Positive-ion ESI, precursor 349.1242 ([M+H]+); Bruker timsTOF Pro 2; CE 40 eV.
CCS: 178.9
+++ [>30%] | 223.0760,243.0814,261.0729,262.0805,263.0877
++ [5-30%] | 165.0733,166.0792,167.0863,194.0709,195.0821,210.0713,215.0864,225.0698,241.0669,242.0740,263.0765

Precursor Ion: C19H19F2O4+
Formula: C19H18F2O4
Smiles: CC(C)(Oc1cc2c(cc1-c1cccc(C(F)F)c1)CCO2)C(=O)O
